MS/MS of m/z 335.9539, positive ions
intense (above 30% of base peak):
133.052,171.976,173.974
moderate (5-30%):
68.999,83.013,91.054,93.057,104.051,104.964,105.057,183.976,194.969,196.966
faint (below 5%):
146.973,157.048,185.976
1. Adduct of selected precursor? [M+H]+
2. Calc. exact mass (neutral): 334.9463
3. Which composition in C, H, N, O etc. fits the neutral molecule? C10H10BrNO5S
4. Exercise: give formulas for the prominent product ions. 194.969 C8H6BrN+; 183.976 C7H7BrN+; 171.976 C6H7BrN+; 146.973 C4H3O4S+; 133.052 C8H7NO+; 105.057 C7H7N+; 104.964 C2HO3S+; 93.057 C6H7N+
5. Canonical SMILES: O=C(O)CS(=O)(=O)CC(=O)Nc1ccc(Br)cc1
6. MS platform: Bruker timsTOF Pro 2
7. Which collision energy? 40 eV
8. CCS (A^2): 165.3
